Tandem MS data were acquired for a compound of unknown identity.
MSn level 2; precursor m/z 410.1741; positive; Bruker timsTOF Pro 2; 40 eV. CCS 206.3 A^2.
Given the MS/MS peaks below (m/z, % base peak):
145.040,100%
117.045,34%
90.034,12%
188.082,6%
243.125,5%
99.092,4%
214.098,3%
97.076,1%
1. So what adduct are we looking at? [M+H]+
2. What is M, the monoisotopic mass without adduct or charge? 409.1663
3. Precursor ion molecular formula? C20H21FN7O2+
4. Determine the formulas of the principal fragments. 188.082 C10H10N3O+, 117.045 C7H5N2+, 99.092 C5H11N2+, 90.034 C6H4N+
5. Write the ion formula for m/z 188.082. C10H10N3O+
6. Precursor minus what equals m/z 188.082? C10H11FN4O
7. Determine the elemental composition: C20H20FN7O2
8. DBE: 14
9. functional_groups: amide, tertiary amine, benzene ring, piperazine, aryl fluoride
10. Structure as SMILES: n1(-c2cccc(C(=O)N3CCN(CC(=O)Nc4cccc(F)c4)CC3)c2)cnnn1
